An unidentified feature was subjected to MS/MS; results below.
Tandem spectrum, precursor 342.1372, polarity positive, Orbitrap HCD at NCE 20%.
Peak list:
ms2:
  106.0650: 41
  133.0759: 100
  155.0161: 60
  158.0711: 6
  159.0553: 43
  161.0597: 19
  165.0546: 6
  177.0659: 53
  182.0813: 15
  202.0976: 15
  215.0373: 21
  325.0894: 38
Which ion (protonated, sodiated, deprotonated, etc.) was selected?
[M+H]+
Give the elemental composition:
C17H16FN5O2
Deduced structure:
c1cc(OCCNC(=O)c2nnn(-c3ccc(C)cc3)n2)ccc1F
